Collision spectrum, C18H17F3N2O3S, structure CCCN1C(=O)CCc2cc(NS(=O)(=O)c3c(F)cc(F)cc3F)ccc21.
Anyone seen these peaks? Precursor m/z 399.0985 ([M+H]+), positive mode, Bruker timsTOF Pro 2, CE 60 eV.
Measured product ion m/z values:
over 30% at m/z 133.077 161.072 162.079 [C9H10N2O+].
5 to 30% at m/z 106.066 [C7H8N+] 107.073 [C7H9N+] 117.058 [C8H7N+] 135.068 144.068 [C9H8N2+] 145.076 [C9H9N2+] 204.126 [C12H16N2O+].
up to 5% at m/z 116.050 [C8H6N+] 131.061 [C8H7N2+] 132.068 [C8H8N2+] 134.060 143.061 [C9H7N2+].
